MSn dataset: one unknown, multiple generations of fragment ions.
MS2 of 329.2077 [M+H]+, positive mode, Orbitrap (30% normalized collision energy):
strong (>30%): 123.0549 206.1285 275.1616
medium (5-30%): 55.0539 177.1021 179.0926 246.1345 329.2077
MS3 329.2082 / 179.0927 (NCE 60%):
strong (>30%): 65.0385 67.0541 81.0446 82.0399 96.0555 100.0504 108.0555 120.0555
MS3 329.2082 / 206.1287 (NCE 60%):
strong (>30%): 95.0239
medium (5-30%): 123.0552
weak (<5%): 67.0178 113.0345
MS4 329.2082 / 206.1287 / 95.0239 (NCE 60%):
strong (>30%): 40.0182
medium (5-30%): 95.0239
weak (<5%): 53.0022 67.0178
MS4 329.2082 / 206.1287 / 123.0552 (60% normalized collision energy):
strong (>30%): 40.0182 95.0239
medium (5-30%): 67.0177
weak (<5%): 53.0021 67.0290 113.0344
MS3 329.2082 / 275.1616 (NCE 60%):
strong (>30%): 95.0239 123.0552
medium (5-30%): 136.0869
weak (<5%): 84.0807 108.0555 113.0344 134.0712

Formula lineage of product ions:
C17H25N6O+, minus C9H14N2 gives C8H11N4O+
C17H25N6O+, minus C6H9N3 gives C11H16N3O+, minus C7H13N gives C4H3N2O+
C17H25N6O+, minus C6H9N3 gives C11H16N3O+, minus C5H9N gives C6H7N2O+
C17H25N6O+, minus C4H6 gives C13H19N6O+
1. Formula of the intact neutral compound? C17H24N6O
2. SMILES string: CCn1nccc1C(=O)N1CCCCC1c1nncn1CC1CC1
3. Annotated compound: 2-[4-(CYCLOPROPYLMETHYL)-4H-1,2,4-TRIAZOL-3-YL]-1-(1-ETHYL-1H-PYRAZOLE-5-CARBONYL)PIPERIDINE
